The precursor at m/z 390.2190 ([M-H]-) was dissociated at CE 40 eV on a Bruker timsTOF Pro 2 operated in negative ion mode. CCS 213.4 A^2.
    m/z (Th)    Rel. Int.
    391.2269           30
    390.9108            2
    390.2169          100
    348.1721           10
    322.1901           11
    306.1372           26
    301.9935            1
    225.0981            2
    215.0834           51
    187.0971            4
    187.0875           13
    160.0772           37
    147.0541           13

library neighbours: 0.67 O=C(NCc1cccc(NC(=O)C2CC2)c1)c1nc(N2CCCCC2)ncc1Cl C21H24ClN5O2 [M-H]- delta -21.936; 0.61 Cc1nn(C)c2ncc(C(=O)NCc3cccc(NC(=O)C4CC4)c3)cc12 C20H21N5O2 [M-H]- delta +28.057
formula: C24H29N3O2
precursor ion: C24H28N3O2-
fragments: 306.1372 C19H18N2O2-, 215.0834 C12H11N2O2-, 160.0772 C10H10NO-
smiles: O=C(NCc1cccc(NC(=O)C2CC2)c1)c1ccc(CN2CCCCC2)cc1
name: N-[(3-cyclopropaneamidophenyl)methyl]-4-[(piperidin-1-yl)methyl]benzamide
